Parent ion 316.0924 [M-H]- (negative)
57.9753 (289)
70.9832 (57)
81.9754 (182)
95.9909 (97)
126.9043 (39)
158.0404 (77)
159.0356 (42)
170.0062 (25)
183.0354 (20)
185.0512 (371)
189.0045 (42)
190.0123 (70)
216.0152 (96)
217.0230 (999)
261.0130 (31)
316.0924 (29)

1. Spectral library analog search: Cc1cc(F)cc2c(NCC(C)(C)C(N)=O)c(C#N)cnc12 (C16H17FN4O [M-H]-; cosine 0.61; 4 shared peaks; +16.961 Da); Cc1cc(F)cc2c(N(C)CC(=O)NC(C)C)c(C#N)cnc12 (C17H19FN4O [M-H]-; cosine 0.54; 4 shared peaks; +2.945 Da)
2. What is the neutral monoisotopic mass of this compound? 317.0998
3. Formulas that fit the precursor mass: C16H16FN3OS (-0.4 ppm), C15H18ClF2NO2 (+0.8 ppm), C9H20ClN3O7 (+2.2 ppm), C10H19Cl2F2N5 (+3.5 ppm), C11H25ClNO3PS (+4.9 ppm); 27 CHNOPSFCl formulas within 5 ppm
4. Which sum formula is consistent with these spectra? C16H16FN3OS
5. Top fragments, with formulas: 217.0230 C11H6FN2S-; 216.0152 C11H5FN2S-
6. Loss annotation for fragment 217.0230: C5H9NO
7. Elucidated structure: CC(C)(C)NC(=O)c1csc2nc(-c3ccc(F)cc3)cn12
8. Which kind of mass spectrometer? Orbitrap ID-X, MSn scans merged into one pseudo-MS2
9. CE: stepped or merged NCE 20/30/40/60
